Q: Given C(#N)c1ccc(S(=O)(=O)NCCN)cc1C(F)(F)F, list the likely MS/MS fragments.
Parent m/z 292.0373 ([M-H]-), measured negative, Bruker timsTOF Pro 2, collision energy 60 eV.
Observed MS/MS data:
# +++ > 30 %
130.010 [C8HFN-]	150.016 [C8H2F2N-]	170.023 [C8H3F3N-]	185.035	186.017
# ++ 5–30 %
63.962 [O2S-]	74.006	110.003
